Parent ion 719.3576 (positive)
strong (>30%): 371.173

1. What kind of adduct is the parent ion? [2M+Na]+
2. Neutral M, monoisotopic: 348.1838
3. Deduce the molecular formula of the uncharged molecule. C22H24N2O2
4. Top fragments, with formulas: 371.173 C22H24N2NaO2+
5. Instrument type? Bruker timsTOF Pro 2
6. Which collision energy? 20 eV
7. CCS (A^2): 276.2
